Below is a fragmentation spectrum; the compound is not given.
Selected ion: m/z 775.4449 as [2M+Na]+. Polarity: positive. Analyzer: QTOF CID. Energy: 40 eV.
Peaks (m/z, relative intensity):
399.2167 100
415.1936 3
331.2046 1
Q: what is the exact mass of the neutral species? 376.2275. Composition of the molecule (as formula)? C20H29FN4O2. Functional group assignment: amide; tertiary amine; aniline nitrogen; benzene ring; piperidine; aryl fluoride. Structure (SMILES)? CC(=O)NC1CCCN(C(=O)CN2CCC(Nc3ccccc3F)CC2)C1.
